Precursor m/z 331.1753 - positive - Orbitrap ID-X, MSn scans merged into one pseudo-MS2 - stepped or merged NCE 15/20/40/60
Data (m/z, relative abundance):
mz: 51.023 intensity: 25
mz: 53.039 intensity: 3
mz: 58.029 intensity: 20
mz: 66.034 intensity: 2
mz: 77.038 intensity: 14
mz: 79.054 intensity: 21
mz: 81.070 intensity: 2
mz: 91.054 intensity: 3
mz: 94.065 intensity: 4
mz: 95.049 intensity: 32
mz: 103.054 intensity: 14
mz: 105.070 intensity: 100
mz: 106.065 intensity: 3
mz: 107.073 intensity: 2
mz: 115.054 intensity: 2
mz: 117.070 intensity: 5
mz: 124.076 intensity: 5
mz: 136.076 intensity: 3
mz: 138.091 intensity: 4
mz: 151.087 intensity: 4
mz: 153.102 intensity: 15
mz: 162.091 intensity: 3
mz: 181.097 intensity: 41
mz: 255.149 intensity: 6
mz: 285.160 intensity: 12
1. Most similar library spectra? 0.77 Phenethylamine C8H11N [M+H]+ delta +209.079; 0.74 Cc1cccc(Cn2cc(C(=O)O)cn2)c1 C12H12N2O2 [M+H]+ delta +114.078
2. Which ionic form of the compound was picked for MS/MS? [M+H]+
3. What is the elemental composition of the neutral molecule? C17H22N4O3
4. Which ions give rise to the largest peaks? 151.087 C8H11N2O+, 106.065 C7H8N+, 105.070 C8H9+, 103.054 C8H7+, 79.054 C6H7+, 77.038 C6H5+, 58.029 C2H4NO+, 51.023 C4H3+
5. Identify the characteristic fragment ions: 91.054 = benzyl/tropylium, 77.038 = phenyl
6. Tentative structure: CC(NC(=O)Cn1cc(C2(O)CCOCC2)nn1)c1ccccc1
